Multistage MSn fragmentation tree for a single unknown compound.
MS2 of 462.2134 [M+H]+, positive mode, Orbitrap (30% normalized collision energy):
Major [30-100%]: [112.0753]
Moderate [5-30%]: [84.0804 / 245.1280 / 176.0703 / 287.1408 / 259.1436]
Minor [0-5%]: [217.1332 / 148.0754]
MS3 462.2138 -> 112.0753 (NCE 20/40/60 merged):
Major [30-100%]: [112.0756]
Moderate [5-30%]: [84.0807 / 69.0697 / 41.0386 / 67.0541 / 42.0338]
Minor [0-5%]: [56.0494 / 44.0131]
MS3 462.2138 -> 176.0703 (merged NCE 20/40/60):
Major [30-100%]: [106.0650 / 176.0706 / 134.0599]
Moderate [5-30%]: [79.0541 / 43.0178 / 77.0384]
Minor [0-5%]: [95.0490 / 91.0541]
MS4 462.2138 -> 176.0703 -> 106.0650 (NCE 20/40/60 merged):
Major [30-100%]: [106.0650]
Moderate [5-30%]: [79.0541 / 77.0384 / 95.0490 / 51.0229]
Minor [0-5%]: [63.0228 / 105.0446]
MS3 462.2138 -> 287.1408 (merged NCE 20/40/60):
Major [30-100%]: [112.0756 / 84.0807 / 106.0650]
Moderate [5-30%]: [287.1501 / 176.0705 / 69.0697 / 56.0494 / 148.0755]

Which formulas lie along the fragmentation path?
C25H28N5O4+ -(C19H18N4O3)-> C6H10NO+
C25H28N5O4+ -(C15H18N4O2)-> C10H10NO2+ -(C3H2O2)-> C7H8N+
Q: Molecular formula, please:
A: C25H27N5O4
Q: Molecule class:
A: Oxadiazoles
Q: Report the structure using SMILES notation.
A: CC(=O)Nc1ccc(CC(=O)N2CCCC(c3nc(-c4ccc(NC(C)=O)cc4)no3)C2)cc1
Q: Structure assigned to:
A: N-[4-(5-{1-[2-(4-ACETAMIDOPHENYL)ACETYL]PIPERIDIN-3-YL}-1,2,4-OXADIAZOL-3-YL)PHENYL]ACETAMIDE
